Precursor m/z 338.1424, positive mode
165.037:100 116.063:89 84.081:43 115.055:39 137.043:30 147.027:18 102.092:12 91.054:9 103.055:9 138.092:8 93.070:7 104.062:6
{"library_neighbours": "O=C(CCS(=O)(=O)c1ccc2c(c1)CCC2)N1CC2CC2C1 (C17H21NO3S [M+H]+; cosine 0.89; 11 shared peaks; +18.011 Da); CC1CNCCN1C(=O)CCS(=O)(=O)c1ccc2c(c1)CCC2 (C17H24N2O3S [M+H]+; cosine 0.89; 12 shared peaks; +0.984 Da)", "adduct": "[M+H]+", "neutral_mass": "337.1348", "formula": "C17H23NO4S", "precursor_ion": "C17H24NO4S+", "rdbe": "7", "smiles": "O=C(CCS(=O)(=O)c1ccc2c(c1)CCC2)N1CCC(O)CC1", "instrument": "Bruker timsTOF Pro 2", "collision_energy": "60 eV", "ccs": "184.4"}
